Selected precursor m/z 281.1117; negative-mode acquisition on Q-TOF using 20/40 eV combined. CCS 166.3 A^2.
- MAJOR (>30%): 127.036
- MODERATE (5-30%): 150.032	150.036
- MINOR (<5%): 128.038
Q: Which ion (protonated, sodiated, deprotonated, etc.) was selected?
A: [M-H]-
Q: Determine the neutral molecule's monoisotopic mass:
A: 282.1180
Q: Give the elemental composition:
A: C14H16F2N2O2
Q: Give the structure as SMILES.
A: CN1CCC(NC(=O)Cc2cccc(F)c2F)CC1=O
